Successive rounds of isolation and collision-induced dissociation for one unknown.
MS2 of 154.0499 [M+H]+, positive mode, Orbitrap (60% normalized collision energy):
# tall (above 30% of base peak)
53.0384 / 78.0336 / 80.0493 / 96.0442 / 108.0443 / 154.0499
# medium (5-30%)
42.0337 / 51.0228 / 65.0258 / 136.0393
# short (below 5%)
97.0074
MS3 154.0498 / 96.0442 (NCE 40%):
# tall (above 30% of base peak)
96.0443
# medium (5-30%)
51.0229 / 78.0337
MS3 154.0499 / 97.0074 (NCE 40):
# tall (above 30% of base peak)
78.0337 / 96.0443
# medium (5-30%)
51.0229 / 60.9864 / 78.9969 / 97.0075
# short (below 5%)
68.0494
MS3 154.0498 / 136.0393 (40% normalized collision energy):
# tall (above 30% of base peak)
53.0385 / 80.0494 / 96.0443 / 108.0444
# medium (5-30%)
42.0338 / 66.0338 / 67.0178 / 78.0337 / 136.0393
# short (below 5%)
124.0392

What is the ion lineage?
C7H8NO3+, minus C2H2O2 gives C5H6NO+
C7H8NO3+, minus H2O gives C7H6NO2+
- Which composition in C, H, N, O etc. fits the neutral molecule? C7H7NO3
- Please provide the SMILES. Cn1cccc(C(=O)O)c1=O
